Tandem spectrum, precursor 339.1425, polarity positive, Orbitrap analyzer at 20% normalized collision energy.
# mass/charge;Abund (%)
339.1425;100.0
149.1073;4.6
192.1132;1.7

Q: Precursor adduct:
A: [M+H]+
Q: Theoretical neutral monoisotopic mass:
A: 338.1354
Q: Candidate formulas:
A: C16H17F3N4O (-0.7 ppm), C15H24F2O4S (-3.3 ppm), C21H22O2S (+3.5 ppm), C9H14F4N10 (+3.9 ppm), C13H18F4N4O2 (-4.0 ppm); 29 CHNOPSFCl formulas within 5 ppm
Q: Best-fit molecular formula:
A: C16H17F3N4O
Q: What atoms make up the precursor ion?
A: C16H18F3N4O+
Q: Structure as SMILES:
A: O=C(c1ncccc1C(F)(F)F)N1CCC(Cc2ncc[nH]2)CC1
